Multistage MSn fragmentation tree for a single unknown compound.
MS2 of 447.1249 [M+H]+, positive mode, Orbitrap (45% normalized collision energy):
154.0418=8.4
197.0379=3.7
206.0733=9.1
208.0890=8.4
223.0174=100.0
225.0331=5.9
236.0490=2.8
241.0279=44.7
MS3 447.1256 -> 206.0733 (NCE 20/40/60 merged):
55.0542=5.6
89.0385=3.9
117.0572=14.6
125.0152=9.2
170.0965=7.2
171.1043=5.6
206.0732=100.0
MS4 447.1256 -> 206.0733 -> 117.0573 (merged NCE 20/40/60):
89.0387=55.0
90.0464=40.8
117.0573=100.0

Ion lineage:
C21H24ClN4O3S+ -(C9H11N3O3S)-> C12H13ClN+ -(C4H6Cl)-> C8H7N+
Question: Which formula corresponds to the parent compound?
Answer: C21H23ClN4O3S
Question: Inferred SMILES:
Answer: Cc1ccc(Cl)cc1N1CCC(CNC(=O)c2nc(S(C)(=O)=O)n3ccccc23)C1
